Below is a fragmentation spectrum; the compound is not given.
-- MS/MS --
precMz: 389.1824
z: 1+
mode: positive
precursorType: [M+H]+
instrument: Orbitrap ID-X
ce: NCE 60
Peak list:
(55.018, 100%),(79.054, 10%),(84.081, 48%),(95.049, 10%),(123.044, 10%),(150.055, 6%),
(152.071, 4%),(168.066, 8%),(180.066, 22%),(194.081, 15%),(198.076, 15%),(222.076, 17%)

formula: C19H24N4O5
smiles: Cc1noc(C2CCCCN2C(=O)CCN2C(=O)C3C4CCC(O4)C3C2=O)n1
